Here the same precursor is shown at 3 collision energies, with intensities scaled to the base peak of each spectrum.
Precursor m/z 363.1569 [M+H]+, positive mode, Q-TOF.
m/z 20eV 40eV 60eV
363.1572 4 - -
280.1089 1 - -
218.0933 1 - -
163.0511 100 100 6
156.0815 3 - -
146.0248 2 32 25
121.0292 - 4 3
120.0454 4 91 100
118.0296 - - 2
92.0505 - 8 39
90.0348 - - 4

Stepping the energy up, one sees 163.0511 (C8H7N2O2+) lose its lead to 120.0454 (C7H6NO+).
Fragments	163.0511 C8H7N2O2+; 146.0248 C8H4NO2+; 120.0454 C7H6NO+; 92.0505 C6H6N+
Formula	C19H18N6O2
Smiles	NC(=O)Nc1ccc(C(=O)N2CC(n3cc(-c4ccccc4)nn3)C2)cc1
Name	{4-[3-(4-phenyl-1H-1,2,3-triazol-1-yl)azetidine-1-carbonyl]phenyl}urea
